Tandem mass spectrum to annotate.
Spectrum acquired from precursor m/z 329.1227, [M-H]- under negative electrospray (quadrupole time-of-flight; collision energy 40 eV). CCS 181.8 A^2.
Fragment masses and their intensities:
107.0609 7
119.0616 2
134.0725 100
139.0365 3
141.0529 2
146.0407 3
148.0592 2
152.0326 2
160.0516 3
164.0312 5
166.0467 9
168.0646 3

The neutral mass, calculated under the [M-H]- assumption, is 329.1227 + 1.0073 = 330.1300 Da.
58 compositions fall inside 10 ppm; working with C17H16F2N4O (+2.3 ppm; RDBE 11).
Peak-by-peak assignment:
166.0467 C9H6F2N-, loss of C8H9N3O
164.0312 C9H4F2N-, loss of C8H11N3O
160.0516 C8H6N3O-, loss of C9H9F2N
146.0407 C9H5FN-, loss of C8H10FN3O
139.0365 C8H5F2-, loss of C9H10N4O
134.0725 C7H8N3-, loss of C10H7F2NO
107.0609 C6H7N2-, loss of C11H8F2N2O
Each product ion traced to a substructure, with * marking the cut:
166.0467 *N1CCc2c(F)cc(F)cc2C1
160.0516 *C(=O)Nc1cnc(C2CC2)nc1
134.0725 *Nc1cnc(C2CC2)nc1
Identified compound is N-(2-cyclopropylpyrimidin-5-yl)-5,7-difluoro-1,2,3,4-tetrahydroisoquinoline-2-carboxamide; C17H16F2N4O; O=C(Nc1cnc(C2CC2)nc1)N1CCc2c(F)cc(F)cc2C1
